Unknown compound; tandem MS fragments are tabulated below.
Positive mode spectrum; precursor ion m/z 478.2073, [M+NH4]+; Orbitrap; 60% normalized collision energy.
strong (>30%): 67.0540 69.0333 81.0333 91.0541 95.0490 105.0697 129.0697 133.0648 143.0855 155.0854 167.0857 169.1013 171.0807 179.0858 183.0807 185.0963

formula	C24H28O9
name	Teucryeminone
smiles	O=C(C)OCC12C(=O)CC(C)C3(CC(c4ccoc4)OC3=O)C1CCC(OC(C)=O)C21CO1
